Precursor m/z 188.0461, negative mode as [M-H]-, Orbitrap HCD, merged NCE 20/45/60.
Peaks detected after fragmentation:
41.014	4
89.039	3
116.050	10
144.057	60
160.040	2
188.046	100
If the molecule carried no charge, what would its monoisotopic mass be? 189.0538
Which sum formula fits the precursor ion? C9H6N3O2-
Formula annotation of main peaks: 144.057 C8H6N3-; 89.039 C7H5-
Composition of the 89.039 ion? C7H5-
Which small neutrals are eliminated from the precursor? CO2 (carbon dioxide) to 144.057
What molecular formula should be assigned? C9H7N3O2
Unsaturation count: 8
Structural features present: carboxylic acid, benzene ring
Connectivity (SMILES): O=C(O)c1ccc(-c2ncn[nH]2)cc1
